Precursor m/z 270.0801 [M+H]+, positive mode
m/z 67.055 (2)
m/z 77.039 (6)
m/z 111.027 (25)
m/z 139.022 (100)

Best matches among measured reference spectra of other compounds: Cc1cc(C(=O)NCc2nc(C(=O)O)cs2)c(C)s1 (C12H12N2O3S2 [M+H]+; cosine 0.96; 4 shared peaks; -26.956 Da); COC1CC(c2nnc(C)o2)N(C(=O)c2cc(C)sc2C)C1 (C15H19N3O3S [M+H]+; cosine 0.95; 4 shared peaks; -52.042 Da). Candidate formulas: C12H15NO4S (+2.4 ppm), C14H17Cl2N (-3.6 ppm), C8H14F2N3O3P (-4.7 ppm), C13H8FN5O (+5.7 ppm), C16H7N5 (+10.0 ppm); 22 CHNOPSFCl formulas within 10 ppm. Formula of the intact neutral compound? C12H15NO4S. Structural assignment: Cc1cc(C(=O)N2CCOC(C(=O)O)C2)c(C)s1. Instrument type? Bruker timsTOF Pro 2. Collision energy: 40 eV. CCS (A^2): 156.8.
